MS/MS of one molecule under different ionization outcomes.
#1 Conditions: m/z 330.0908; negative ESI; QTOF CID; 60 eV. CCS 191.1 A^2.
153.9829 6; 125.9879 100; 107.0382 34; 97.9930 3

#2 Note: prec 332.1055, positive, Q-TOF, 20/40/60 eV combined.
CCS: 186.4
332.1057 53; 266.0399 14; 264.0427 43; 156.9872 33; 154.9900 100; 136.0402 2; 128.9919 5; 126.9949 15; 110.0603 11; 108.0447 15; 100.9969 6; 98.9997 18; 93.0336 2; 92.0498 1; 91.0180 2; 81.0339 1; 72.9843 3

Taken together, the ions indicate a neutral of 331.0981 from 330.0908 as [M-H]-, 331.0982 from 332.1055 as [M+H]+.
Question: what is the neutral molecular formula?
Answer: C18H18ClNO3
Question: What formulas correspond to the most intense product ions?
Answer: from the [M+H]+ precursor, 264.0427 C13H11ClNO3+; 154.9900 C7H4ClO2+; 126.9949 C6H4ClO+; 108.0447 C6H6NO+; 98.9997 C5H4Cl+
Question: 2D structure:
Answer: O=C(Nc1ccc(OC2CCCC2)cc1)c1ccc(O)c(Cl)c1
